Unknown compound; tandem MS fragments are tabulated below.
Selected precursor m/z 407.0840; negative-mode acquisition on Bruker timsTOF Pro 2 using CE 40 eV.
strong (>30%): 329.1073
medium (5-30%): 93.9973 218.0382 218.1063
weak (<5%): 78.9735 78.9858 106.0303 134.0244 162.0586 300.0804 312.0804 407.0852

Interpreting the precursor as [M-H]- gives M = 407.0840 + 1.0073, i.e. 408.0913 Da.
We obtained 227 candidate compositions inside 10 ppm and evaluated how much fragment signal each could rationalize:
C16H15F2N6O3P +0.4 ppm, 100%
C19H21ClN2O4S +0.5 ppm, 100%
C14H18F2N4O6S -0.6 ppm, 100%
Equal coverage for C19H21ClN2O4S and C16H15F2N6O3P in the MS/MS; the formula we report is C19H21ClN2O4S (+0.5 ppm, RDBE 10).
Product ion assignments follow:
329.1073 C18H18ClN2O2-, loss of CH2O2S
218.1063 C12H14N2O2-, loss of C7H6ClO2S
218.0382 C12H9ClNO-, loss of C7H11NO3S
134.0244 C7H4NO2-, loss of C12H16ClNO2S
93.9973 CH4NO2S-, loss of C18H16ClNO2
78.9735 HNO2S-, loss of C19H19ClNO2
Solution: N-[4-(2-chlorophenoxy)phenyl]-1-methanesulfonylpiperidine-4-carboxamide (C19H21ClN2O4S), SMILES CS(=O)(=O)N1CCC(C(=O)Nc2ccc(Oc3ccccc3Cl)cc2)CC1.
